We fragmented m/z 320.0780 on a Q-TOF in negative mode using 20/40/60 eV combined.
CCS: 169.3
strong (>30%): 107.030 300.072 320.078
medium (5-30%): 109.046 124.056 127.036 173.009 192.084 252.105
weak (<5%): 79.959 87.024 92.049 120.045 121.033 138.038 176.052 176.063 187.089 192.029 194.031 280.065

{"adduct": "[M-H]-", "formula": "C13H17F2NO4S", "smiles": "Cc1cc(F)c(S(=O)(=O)NCC2CCC(CO)O2)c(F)c1"}
